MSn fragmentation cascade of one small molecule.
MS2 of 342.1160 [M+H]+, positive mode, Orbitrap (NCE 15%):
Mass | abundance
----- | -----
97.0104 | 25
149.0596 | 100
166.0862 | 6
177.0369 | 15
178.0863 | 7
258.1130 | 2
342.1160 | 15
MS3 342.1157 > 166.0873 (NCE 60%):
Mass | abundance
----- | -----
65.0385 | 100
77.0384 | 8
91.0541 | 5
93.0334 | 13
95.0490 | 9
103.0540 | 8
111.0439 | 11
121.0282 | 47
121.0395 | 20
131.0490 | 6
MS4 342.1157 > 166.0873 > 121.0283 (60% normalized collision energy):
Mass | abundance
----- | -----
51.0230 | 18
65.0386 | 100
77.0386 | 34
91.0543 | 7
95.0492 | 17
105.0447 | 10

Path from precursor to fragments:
C19H20NO3S+ -(C10H8OS)-> C9H12NO2+ -(C2H7N)-> C7H5O2+
Formula: C19H19NO3S
Smiles: CCOc1ccccc1C(=O)N(Cc1ccoc1)Cc1cccs1
